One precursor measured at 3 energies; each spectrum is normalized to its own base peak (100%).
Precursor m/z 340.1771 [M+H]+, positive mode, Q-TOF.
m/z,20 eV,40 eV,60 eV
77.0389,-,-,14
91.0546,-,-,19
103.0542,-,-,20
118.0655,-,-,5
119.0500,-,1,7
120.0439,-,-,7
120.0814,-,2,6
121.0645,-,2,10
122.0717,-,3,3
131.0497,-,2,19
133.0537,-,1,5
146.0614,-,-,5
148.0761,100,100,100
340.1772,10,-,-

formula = C18H21N5O2
smiles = N1(c2cnccn2)CCN(C(=O)C2NCCOc3ccccc32)CC1
